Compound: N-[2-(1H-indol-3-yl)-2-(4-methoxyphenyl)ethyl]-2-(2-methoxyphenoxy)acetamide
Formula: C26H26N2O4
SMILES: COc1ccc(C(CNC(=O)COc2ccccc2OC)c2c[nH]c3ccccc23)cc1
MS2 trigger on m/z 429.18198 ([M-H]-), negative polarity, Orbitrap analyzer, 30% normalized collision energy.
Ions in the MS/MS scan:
mz = [41.99794, 61.98766, 81.03379, 107.03687, 108.02078, 122.06015, 123.04417, 131.03657, 148.03929, 149.02321, 166.04970, 170.08093, 180.06525, 220.07527, 222.09080, 429.17926];
intensity = [0.03, 0.09, 0.05, 0.07, 0.25, 0.26, 0.35, 0.06, 0.15, 0.13, 0.03, 0.18, 1.00, 0.20, 0.03, 0.04];
assignment = ["CNO-", "", "C5H5O-", "", "C6H4O2-", "C7H8NO-", "C7H7O2-", "C8H5NO-", "C8H6NO2-", "C8H5O3-", "C8H8NO3-", "", "C9H10NO3-", "C15H10NO-", "C15H12NO-", "C26H25N2O4-"]
